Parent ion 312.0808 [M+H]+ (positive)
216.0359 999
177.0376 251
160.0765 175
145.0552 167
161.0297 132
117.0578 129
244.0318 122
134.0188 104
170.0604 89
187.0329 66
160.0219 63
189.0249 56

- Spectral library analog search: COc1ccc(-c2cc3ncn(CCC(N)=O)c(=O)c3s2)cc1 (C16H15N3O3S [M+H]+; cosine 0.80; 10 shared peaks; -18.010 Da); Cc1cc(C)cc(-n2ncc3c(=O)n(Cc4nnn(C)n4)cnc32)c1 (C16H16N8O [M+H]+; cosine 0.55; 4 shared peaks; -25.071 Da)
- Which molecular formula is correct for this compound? C16H13N3O2S
- Which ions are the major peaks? 244.0318 C12H8N2O2S+, 216.0359 C11H8N2OS+
- Output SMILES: COc1ccc(-c2cc3ncn(CCC#N)c(=O)c3s2)cc1
- Instrument: Bruker timsTOF Pro 2
- Energy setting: 60 eV
- Collision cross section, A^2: 174.6
